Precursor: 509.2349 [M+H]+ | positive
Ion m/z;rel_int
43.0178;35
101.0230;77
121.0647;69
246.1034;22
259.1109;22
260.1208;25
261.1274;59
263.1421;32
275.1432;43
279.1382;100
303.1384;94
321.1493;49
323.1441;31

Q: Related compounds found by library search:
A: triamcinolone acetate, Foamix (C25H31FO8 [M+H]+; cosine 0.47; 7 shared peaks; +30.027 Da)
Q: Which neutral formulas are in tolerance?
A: C24H37N4O4PS (+0.6 ppm), C27H34F2O7 (+0.7 ppm), C16H33N10O7P (+1.0 ppm), C15H37FN8O6S2 (+2.9 ppm), C17H34FN10O3PS (+3.6 ppm); 151 CHNOPSFCl formulas within 5 ppm
Q: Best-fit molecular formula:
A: C27H34F2O7
Q: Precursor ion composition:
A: C27H35F2O7+
Q: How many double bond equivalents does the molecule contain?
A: 10
Q: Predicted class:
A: Lipids and lipid-like molecules > Steroids and steroid derivatives > Pregnane steroids
Q: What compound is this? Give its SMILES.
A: CCCC(=O)OC1(C(=O)COC(C)=O)CCC2C3CC(F)C4=CC(=O)C=CC4(C)C3(F)C(O)CC21C
Q: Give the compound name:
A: difluprednate
Q: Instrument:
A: Orbitrap ID-X
Q: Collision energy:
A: NCE 15/20/60 merged
